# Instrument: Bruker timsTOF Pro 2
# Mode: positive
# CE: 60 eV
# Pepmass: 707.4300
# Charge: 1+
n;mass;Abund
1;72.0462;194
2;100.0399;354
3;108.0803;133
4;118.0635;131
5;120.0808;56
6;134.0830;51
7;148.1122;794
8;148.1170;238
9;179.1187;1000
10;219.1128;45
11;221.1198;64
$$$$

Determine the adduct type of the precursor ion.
[2M+H]+
Determine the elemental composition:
C21H27N3O2
Annotate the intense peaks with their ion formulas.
179.1187 C10H15N2O+, 148.1122 C10H14N+, 100.0399 C4H6NO2+
IHD?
10
Key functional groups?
amide, aniline nitrogen, benzene ring
Predicted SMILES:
Cc1ccc(NC(=O)CN(C)C(=O)CNc2ccccc2C(C)C)cc1
